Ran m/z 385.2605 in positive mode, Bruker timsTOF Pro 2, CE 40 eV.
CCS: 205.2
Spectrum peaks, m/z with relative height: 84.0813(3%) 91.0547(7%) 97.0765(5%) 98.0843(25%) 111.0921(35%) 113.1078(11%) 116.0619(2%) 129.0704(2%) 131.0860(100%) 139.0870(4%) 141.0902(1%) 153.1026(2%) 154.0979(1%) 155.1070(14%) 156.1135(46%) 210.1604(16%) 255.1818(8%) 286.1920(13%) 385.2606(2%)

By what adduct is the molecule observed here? [M+H]+. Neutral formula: C22H32N4O2. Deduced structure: O=C(CN1CCN(CC(=O)N2CCCC2)CC1)NC1CCCc2ccccc21.
